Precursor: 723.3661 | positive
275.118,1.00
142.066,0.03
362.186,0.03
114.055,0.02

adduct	[2M+H]+
formula	C22H23N3O2
fragments	275.118 C18H15N2O+; 142.066 C10H8N+
rdbe	13
smiles	Cc1cc(C(=O)N2CCOCC2)ccc1NCc1cnc2ccccc2c1
name	2-methyl-4-(morpholine-4-carbonyl)-N-[(quinolin-3-yl)methyl]aniline
instrument	Bruker timsTOF Pro 2
collision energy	60 eV
ccs	263.1
